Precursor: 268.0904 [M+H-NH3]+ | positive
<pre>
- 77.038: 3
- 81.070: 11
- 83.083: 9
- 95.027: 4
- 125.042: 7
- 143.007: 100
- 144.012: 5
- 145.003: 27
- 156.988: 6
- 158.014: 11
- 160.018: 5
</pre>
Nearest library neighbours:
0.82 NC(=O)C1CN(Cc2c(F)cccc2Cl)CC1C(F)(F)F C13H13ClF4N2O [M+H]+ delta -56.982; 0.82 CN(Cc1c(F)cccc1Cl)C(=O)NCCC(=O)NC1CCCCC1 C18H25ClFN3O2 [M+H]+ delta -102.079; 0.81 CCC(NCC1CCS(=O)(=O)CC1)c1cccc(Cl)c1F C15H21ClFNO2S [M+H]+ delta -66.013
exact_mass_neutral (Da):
284.1092
What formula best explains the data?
C14H18ClFN2O
MS2 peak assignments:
143.007 C7H5ClF+, 81.070 C6H9+, 77.038 C6H5+
Total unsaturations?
6
Structural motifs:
amide, secondary amine, benzene ring, aryl fluoride, aryl chloride
Connectivity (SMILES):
NC(=O)C1CCCCC1NCc1ccc(Cl)cc1F
Instrument:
Bruker timsTOF Pro 2
Collision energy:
40 eV
CCS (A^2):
158.5
